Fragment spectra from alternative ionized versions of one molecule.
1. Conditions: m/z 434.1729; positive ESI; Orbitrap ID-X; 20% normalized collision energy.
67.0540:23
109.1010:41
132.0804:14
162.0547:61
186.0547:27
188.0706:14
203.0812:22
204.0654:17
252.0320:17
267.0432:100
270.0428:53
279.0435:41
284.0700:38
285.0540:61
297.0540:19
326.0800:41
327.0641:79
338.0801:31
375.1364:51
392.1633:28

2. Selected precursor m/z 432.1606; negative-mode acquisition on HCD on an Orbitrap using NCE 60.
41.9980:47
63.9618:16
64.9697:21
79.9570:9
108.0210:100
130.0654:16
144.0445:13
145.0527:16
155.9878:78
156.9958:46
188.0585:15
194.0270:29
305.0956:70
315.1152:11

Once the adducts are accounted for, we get 433.1656 from 434.1729 as [M+H]+, 433.1679 from 432.1606 as [M-H]-.
FORMULA	C21H27N3O5S
FRAGMENTS	from the [M+H]+ precursor, 375.1364 C19H23N2O4S+; 326.0800 C13H16N3O5S+; 279.0435 C12H11N2O4S+; 267.0432 C11H11N2O4S+; 109.1010 C8H13+
NAME	N-[4-(3-{[2-(CYCLOHEX-1-EN-1-YL)ETHYL]SULFAMOYL}-4-METHOXYPHENYL)-3-METHYL-1,2-OXAZOL-5-YL]ACETAMIDE
SMILES	COc1ccc(-c2c(C)noc2NC(C)=O)cc1S(=O)(=O)NCCC1=CCCCC1
